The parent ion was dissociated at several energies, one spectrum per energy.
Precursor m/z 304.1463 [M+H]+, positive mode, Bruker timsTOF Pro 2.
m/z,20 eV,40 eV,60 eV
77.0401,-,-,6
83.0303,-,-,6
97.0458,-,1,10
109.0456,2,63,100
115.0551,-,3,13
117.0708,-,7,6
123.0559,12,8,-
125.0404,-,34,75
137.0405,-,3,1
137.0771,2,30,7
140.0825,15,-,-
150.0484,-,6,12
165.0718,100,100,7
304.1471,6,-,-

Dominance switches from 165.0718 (C10H10FO+) to 109.0456 (C7H6F+) across the collision energy range.
Determine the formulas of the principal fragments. 165.0718 C10H10FO+, 137.0771 C9H10F+, 125.0404 C7H6FO+, 109.0456 C7H6F+, 97.0458 C6H6F+
From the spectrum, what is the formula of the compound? C16H18FN3O2
SMILES: O=C(CCn1cccn1)NC1CCCOc2cc(F)ccc21
